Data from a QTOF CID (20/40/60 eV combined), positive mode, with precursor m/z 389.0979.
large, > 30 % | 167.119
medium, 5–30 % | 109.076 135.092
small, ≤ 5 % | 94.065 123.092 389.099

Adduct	[M+H]+
Formula	C18H21BrN4O
Smiles	COCCn1nc(C)c(CNc2ccnc3cc(Br)ccc23)c1C
